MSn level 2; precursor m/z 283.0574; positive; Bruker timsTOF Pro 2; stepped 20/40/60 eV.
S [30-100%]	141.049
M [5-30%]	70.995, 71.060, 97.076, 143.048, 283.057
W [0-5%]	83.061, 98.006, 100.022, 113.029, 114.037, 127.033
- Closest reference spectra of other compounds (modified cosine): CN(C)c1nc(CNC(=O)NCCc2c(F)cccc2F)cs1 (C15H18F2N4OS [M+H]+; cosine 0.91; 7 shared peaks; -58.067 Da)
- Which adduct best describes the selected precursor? [M+H]+
- Identify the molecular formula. C12H14N2O2S2
- In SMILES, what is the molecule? CN(C)c1nc(CS(=O)(=O)c2ccccc2)cs1
